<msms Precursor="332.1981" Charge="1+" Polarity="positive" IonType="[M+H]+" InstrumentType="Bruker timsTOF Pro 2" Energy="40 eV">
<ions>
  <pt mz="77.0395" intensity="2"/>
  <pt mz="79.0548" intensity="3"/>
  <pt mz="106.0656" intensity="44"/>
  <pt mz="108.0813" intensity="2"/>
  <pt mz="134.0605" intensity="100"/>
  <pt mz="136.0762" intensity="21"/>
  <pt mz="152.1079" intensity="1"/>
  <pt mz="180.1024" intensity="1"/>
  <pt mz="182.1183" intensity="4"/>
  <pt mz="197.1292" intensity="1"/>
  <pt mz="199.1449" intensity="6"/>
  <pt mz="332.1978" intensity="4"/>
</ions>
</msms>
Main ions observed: 199.1449 C10H19N2O2+, 182.1183 C10H16NO2+, 136.0762 C8H10NO+, 134.0605 C8H8NO+, 106.0656 C7H8N+. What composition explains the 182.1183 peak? C10H16NO2+. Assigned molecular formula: C18H25N3O3. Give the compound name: (2R,3S)-2-[1-(2,6-dimethylpyridine-3-carbonyl)piperidin-4-yl]oxolane-3-carboxamide. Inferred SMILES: Cc1ccc(C(=O)N2CCC(C3OCCC3C(N)=O)CC2)c(C)n1.
